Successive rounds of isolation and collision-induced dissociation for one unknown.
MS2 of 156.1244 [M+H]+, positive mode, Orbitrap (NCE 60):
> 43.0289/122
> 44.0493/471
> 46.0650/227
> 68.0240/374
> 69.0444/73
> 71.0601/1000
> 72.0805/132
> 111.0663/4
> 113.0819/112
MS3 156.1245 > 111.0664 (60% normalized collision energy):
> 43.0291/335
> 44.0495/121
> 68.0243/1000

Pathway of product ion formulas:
C6H14N5+ -(C2H7N)-> C4H7N4+
{"formula": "C6H13N5", "smiles": "N1C(N)=NC(C)N=C1N(C)C"}
